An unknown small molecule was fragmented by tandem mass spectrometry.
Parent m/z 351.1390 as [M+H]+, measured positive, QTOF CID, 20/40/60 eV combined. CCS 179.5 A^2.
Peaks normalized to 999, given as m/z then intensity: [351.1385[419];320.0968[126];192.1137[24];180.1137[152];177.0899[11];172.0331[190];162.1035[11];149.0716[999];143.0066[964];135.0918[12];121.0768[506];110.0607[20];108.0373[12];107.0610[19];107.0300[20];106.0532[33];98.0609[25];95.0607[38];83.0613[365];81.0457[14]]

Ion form [M+H]+; neutral M computed as 351.1390 - 1.0073 = 350.1317.
Of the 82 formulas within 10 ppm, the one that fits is C17H20ClFN4O (+2.2 ppm, RDBE 9).
Peak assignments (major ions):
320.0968 C16H16ClFN3O+, loss of methylamine (CH5N)
180.1137 C9H14N3O+, loss of C8H7ClFN
172.0331 C8H8ClFN+, loss of C9H13N3O
149.0716 C8H9N2O+, loss of C9H12ClFN2
143.0066 C7H5ClF+, loss of C10H16N4O
95.0607 C5H7N2+, loss of C12H14ClFN2O
83.0613 C4H7N2+, loss of C13H14ClFN2O
Product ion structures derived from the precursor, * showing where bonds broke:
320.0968 *C(=O)CC(CNCc1cc(Cl)ccc1F)C(*)c1nccn1C
180.1137 *C1CC(=O)N(C)C1c1nccn1C
172.0331 *CNCc1cc(Cl)ccc1F
143.0066 *Cc1cc(Cl)ccc1F
Verdict: CN1C(=O)CC(CNCc2cc(Cl)ccc2F)C1c1nccn1C (formula C17H20ClFN4O).
